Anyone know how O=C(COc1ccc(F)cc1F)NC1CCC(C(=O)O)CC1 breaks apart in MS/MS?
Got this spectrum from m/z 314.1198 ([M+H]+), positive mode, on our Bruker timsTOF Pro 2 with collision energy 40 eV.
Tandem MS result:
143.0311	999	C7H5F2O+
115.0361	366	C6H5F2+
126.0922	209	C7H12NO+
113.0207	150	C6H3F2+
95.0301	121
81.0711	119	C6H9+
166.0868	74	C9H12NO2+
CCS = 169.4
